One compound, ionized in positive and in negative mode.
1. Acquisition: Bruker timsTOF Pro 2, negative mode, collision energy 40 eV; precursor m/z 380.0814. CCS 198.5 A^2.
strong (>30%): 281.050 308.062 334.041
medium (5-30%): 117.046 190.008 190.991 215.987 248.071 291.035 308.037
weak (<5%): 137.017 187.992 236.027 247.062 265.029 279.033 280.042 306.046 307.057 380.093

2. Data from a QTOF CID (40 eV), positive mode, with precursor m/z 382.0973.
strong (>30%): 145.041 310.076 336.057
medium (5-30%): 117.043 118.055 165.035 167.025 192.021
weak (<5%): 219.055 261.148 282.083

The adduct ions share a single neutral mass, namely 381.0887 from 380.0814 as [M-H]-; 381.0900 from 382.0973 as [M+H]+.
Top-ranked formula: C18H15N5O3S. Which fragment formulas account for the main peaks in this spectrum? from the [M+H]+ precursor, 336.057 C16H10N5O2S+, 310.076 C15H12N5OS+, 192.021 C8H6N3OS+, 145.041 C8H5N2O+, 117.043 C7H5N2+. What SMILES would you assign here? CCOC(=O)Nc1nc2ccc(NC(=O)c3ccnc4[nH]ccc34)cc2s1.
